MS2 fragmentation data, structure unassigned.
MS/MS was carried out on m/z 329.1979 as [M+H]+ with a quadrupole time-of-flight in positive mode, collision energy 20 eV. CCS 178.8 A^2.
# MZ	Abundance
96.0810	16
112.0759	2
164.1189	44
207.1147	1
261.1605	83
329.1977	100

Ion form [M+H]+; neutral M computed as 329.1979 - 1.0073 = 328.1906.
29 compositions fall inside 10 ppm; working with C18H24N4O2 (+2.1 ppm; RDBE 9).
Fragments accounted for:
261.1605 C15H21N2O2+, loss of C3H4N2
164.1189 C9H14N3+, loss of C9H11NO2
96.0810 C6H10N+, loss of C12H15N3O2
Cleaved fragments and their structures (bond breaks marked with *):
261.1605 *CC1CCCN1CC(=O)NCCOc1ccccc1
164.1189 *CN1CCCC1Cn1cccn1
96.0810 *CC1CCCN1C*
These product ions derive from O=C(CN1CCCC1Cn1cccn1)NCCOc1ccccc1, molecular formula C18H24N4O2.
